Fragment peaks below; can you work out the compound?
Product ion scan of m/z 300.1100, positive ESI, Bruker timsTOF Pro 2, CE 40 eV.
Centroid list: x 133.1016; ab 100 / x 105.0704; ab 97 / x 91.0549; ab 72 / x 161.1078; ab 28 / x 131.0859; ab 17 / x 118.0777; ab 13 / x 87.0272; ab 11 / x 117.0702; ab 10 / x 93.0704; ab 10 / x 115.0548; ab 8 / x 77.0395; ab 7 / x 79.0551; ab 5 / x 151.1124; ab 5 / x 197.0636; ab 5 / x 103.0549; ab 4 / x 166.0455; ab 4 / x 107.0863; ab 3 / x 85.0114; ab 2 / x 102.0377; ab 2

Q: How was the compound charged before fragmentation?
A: [M+H]+
Q: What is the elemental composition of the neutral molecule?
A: C14H21NO2S2
Q: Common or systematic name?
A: 4-tert-butyl-N-[(thietan-3-yl)methyl]benzene-1-sulfonamide
Q: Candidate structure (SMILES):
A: CC(C)(C)c1ccc(S(=O)(=O)NCC2CSC2)cc1
